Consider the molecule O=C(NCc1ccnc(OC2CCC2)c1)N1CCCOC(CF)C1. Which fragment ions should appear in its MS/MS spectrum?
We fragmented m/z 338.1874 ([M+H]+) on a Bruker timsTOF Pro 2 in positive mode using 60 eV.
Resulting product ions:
mass,abundance
78.0352,3
80.0501,12
81.0584,3
88.0561,8
90.0342,4
90.0724,14
96.0813,7
102.0355,3
105.0456,5
106.0669,86
108.0447,4
109.0525,6
114.0912,12
116.0875,22
124.0401,4
126.0444,2
133.0401,72
134.0983,33
151.0508,100
152.0464,2
CCS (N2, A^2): 174.9
